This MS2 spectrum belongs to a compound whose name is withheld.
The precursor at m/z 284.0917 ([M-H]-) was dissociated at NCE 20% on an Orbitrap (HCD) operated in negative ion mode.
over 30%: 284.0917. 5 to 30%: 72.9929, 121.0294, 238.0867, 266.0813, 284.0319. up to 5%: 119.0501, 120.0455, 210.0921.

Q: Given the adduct [M-H]-, what is the neutral mass? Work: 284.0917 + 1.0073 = 285.0990 Da.
18 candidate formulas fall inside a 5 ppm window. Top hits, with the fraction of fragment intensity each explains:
C10H16N5O3P -0.3 ppm, 100%
C8H19N3O6S -1.7 ppm, 75%
C16H15NO4 -4.0 ppm, 100%
C7H17FN5O4P -4.4 ppm, 80%
C8H17ClFN5O3 -5.0 ppm, 75%
Equal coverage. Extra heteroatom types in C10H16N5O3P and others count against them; C16H15NO4 stands (-4.0 ppm, RDBE 10).
Product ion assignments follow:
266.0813 C16H12NO3-, loss of water (H2O)
238.0867 C15H12NO2-, loss of formic acid (or H2O + CO) (CH2O2)
210.0921 C14H12NO-, loss of C2H2O3
120.0455 C7H6NO-, loss of C9H8O3
119.0501 C8H7O-, loss of C8H7NO3
72.9929 C2HO3-, loss of C14H13NO
Substructure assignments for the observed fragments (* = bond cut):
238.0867 *C(O)C(NC(=O)c1ccccc1)c1ccccc1
210.0921 *C(NC(=O)c1ccccc1)c1ccccc1
120.0455 *NC(=O)c1ccccc1
119.0501 *C(O)C(*)c1ccccc1
The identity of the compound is O=C(NC(c1ccccc1)C(O)C(=O)O)c1ccccc1, formula C16H15NO4.
